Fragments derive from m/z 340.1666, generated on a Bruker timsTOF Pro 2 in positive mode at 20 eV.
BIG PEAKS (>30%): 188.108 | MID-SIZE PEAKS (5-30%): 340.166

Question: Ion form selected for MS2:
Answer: [M+H]+
Question: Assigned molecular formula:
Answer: C19H21N3O3
Question: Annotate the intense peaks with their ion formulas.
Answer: 188.108 C12H14NO+
Question: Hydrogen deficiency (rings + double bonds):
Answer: 11
Question: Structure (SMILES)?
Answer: Cc1ccc(C(=O)NC(CN2CCCC2=O)c2ccccc2)c(=O)[nH]1
